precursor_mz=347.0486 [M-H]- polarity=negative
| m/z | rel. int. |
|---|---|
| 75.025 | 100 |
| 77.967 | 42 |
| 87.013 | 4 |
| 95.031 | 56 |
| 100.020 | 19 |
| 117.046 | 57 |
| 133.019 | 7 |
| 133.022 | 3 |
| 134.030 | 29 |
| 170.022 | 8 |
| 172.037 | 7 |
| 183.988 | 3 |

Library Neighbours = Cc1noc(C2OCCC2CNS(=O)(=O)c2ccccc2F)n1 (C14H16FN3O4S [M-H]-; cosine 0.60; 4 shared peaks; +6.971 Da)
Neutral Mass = 348.0556
Formula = C14H12F4N2O2S
Precursor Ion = C14H11F4N2O2S-
Rdbe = 8
Groups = aniline nitrogen, sulfonamide, benzene ring, trifluoromethyl, aryl fluoride
Smiles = NS(=O)(=O)c1ccc(NCc2ccccc2F)cc1C(F)(F)F
Name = 4-{[(2-fluorophenyl)methyl]amino}-2-(trifluoromethyl)benzene-1-sulfonamide
Instrument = Bruker timsTOF Pro 2
Collision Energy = 60 eV
Ccs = 171.4
